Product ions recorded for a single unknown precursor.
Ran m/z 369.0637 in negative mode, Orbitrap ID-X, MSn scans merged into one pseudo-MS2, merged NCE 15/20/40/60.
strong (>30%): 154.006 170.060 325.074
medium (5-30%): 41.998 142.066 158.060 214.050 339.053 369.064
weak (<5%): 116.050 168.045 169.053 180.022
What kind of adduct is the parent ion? [M-H]-. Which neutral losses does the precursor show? CO2 (carbon dioxide) to 325.074. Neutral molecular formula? C19H15ClN2O4. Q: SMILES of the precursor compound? O=C(NC(Cc1cc(=O)[nH]c2ccccc12)C(=O)O)c1ccc(Cl)cc1. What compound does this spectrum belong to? rebamipide.
